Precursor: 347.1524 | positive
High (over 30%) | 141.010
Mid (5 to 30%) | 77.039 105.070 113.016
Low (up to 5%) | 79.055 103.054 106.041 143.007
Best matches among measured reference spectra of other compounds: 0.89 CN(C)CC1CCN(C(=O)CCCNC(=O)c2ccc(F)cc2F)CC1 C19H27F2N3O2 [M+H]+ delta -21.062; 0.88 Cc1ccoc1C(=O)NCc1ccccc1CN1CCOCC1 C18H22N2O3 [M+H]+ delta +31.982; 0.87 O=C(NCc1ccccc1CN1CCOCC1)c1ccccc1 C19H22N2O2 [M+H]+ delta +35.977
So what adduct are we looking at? [M+H]+
Based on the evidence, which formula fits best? C19H23ClN2O2
Give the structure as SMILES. CC(c1ccccc1)N(C)C(=O)CN(C)Cc1cc(O)ccc1Cl
Which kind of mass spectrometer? Bruker timsTOF Pro 2
Which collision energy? 60 eV
Collision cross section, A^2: 181.1
